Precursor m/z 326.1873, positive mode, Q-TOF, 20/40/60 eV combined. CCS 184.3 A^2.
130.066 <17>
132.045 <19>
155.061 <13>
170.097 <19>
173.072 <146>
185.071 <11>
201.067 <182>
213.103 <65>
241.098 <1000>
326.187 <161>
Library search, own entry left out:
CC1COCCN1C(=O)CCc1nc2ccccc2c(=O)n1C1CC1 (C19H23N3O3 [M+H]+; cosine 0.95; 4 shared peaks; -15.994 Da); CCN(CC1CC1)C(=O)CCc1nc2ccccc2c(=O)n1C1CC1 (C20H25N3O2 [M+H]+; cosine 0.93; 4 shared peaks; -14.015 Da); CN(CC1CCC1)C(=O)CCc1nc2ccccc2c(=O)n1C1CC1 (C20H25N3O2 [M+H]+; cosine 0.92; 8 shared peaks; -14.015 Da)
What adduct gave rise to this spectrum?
[M+H]+
Q: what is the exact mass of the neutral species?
325.1790
Formula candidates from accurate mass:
C17H28NO3P (-2.0 ppm), C19H23N3O2 (+3.1 ppm), C13H25F2N3O4 (-4.0 ppm), C16H27N3O2S (-7.3 ppm); 27 CHNOPSFCl formulas within 10 ppm
What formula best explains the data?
C19H23N3O2
Composition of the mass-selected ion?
C19H24N3O2+
Top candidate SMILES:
O=C(CCc1nc2ccccc2c(=O)n1C1CC1)NCC1CCC1
